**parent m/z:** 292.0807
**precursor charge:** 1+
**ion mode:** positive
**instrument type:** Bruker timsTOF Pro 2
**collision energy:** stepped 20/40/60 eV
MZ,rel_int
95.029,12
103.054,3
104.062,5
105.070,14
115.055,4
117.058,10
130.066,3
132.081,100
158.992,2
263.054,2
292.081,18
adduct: [M+H]+
formula: C15H14FNO2S
smiles: O=S(=O)(c1cccc(F)c1)N1CCc2ccccc2C1
